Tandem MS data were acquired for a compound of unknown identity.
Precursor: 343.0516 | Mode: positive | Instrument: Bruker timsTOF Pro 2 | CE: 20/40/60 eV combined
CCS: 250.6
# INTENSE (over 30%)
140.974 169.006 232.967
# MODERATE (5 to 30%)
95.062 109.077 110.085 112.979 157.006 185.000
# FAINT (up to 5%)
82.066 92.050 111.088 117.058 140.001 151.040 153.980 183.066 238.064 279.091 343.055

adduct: [M+H]+
formula: C14H15ClN2O4S
groups: nitrile; sulfonamide; benzene ring; aryl chloride
name: 7-chloro-N-(1-cyano-2,2-dimethylcyclopropyl)-2,3-dihydro-1,4-benzodioxine-6-sulfonamide
smiles: CC1(C)CC1(C#N)NS(=O)(=O)c1cc2c(cc1Cl)OCCO2
